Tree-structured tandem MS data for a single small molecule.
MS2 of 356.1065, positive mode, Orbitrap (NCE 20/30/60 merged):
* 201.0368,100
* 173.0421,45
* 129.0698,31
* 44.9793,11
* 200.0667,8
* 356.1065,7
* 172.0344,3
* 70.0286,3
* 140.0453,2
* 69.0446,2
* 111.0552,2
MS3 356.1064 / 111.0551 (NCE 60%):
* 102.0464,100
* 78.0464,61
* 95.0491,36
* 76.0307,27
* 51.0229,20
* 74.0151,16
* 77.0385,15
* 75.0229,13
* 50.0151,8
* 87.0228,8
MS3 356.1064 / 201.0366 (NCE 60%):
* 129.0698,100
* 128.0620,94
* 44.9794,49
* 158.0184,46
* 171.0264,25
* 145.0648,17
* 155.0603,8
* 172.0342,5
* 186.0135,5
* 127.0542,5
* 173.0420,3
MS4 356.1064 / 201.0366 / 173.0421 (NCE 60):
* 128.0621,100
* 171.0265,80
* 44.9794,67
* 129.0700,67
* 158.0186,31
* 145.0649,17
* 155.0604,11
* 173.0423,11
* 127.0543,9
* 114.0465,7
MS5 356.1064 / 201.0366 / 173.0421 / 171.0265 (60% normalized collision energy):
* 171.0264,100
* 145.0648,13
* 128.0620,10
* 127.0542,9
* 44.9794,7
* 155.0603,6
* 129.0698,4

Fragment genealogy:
C18H18N3O3S+, minus C13H11NO2S gives C5H7N2O+
C18H18N3O3S+, minus C6H9N3O2 gives C12H9OS+, minus CO gives C11H9S+, minus H2 gives C11H7S+
adduct: [M+H]+
formula: C18H17N3O3S
smiles: Cc1ccc(-c2ccsc2C(=O)N2CCN3C(=O)NC(=O)C3C2)cc1
